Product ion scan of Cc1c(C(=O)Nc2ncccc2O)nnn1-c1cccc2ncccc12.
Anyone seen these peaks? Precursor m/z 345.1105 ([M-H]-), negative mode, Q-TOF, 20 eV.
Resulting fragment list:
94.0296:3[C5H4NO-] 109.0415:10[C5H5N2O-] 119.0250:22[C6H3N2O-] 135.0200:71[C6H3N2O2-] 143.0615:6 147.0578:5 149.0356:11 181.0772:45 209.0770:43 235.0619:9[C13H7N4O-] 317.1040:100 345.1107:22[C18H13N6O2-]
